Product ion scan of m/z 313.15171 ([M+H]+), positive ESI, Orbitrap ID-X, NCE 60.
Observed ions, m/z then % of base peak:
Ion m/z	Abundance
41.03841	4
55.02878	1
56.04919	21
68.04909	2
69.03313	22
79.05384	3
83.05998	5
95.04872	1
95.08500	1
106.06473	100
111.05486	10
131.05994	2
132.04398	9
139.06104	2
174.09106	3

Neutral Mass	312.1447
Formula	C14H16N8O
Rdbe	11
Groups	amide; benzene ring
Smiles	O=C(CCCn1cnnn1)Nc1ccc(Cn2cncn2)cc1
